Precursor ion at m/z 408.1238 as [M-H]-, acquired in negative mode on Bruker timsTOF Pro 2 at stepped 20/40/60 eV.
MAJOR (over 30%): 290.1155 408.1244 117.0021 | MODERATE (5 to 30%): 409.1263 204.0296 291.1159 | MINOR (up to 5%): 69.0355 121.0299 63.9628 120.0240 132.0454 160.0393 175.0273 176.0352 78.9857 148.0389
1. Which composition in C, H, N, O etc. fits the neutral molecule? C18H23N3O6S
2. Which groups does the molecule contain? amide; tertiary amine; benzene ring; piperazine
3. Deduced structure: C1CN(C(=O)CNC(=O)c2ccc3c(c2)OCO3)CCN1C1CCS(=O)(=O)C1
4. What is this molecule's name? N-{2-[4-(1,1-dioxo-1lambda6-thiolan-3-yl)piperazin-1-yl]-2-oxoethyl}-1,3-dioxaindane-5-carboxamide
